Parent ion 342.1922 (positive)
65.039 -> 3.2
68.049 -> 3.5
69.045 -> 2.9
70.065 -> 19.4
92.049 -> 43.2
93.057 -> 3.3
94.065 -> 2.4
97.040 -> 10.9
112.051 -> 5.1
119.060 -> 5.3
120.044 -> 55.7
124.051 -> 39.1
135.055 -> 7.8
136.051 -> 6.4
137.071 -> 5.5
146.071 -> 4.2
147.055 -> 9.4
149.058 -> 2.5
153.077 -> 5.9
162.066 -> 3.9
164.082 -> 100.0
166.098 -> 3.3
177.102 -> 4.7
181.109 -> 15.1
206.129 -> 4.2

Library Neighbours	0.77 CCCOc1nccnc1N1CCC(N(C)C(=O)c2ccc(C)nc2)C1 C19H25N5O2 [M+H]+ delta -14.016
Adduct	[M+H]+
Neutral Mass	341.1852
Candidate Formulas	C14H28FNO7 (-0.2 ppm), C18H31NOS2 (+0.6 ppm), C18H23N5O2 (-0.7 ppm), C13H26F3N5S (-3.5 ppm), C15H24FN5O3 (-4.1 ppm); 15 CHNOPSFCl formulas within 5 ppm
Formula	C18H23N5O2
Diagnostic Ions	70.065 = pyrrolinium (proline/pyrrolidine immonium)
Smiles	CCCOc1nccnc1N1CCC(NC(=O)Cc2cccnc2)C1
Name	N-[1-(3-PROPOXYPYRAZIN-2-YL)PYRROLIDIN-3-YL]-2-(PYRIDIN-3-YL)ACETAMIDE
Instrument	Orbitrap ID-X
Collision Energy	NCE 60
